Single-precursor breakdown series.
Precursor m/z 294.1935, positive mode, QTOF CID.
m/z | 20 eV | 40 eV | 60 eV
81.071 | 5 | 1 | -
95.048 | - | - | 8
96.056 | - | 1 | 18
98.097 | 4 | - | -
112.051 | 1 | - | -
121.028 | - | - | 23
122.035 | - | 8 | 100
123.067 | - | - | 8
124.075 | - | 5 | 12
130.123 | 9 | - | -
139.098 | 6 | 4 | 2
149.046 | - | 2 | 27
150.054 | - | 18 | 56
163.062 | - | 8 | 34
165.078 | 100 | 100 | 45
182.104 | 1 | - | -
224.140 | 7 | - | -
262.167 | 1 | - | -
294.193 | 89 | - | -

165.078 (C7H9N4O+) is most intense at low collision energy but is overtaken by 122.035 (C5H4N3O+) at high collision energy.
Which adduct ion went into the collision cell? [M+H]+. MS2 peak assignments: 165.078 C7H9N4O+, 163.062 C7H7N4O+, 149.046 C6H5N4O+, 124.075 C7H10NO+, 122.035 C5H4N3O+, 121.028 C7H5O2+, 96.056 C4H6N3+. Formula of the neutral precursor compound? C14H23N5O2. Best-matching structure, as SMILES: COCC1(CNC(=O)Nc2cnc(N(C)C)nc2)CCC1.
